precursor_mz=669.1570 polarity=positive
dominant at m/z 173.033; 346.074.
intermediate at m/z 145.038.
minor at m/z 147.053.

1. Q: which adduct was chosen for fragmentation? [2M+Na]+
2. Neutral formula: C15H15ClFN3O2
3. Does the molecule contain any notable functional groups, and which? amide, benzene ring, aryl fluoride, aryl chloride
4. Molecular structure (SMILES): [nH]1c(C)c(C)nc(C(=O)N(C)Cc2ccc(Cl)c(F)c2)c1=O
5. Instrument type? Bruker timsTOF Pro 2
6. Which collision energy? 60 eV
7. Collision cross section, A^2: 242.8
